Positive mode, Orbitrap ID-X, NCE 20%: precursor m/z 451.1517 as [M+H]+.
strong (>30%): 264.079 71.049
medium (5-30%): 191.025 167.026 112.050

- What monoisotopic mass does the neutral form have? 450.1445
- Neutral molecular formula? C23H27ClO7
- Please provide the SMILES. OCC1OC(c2ccc(Cl)c(Cc3ccc(OC4CCOC4)cc3)c2)C(O)C(O)C1O
- Identify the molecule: Empagliflozin
